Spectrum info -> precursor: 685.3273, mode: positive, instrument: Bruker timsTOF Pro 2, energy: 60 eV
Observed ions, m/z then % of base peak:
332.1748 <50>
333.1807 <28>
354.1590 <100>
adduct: [2M+Na]+
formula: C21H21N3O
smiles: c12ccccc1CCCCN2C(=O)Cc1cnn(-c2ccccc2)c1
